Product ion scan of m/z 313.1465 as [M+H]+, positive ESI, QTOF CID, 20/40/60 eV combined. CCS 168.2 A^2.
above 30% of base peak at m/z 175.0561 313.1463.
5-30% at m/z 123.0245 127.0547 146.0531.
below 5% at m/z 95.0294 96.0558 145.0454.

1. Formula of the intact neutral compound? C17H17FN4O
2. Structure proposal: Fc1ccccc1-c1ccc(CNC2CCc3ncnn3C2)o1
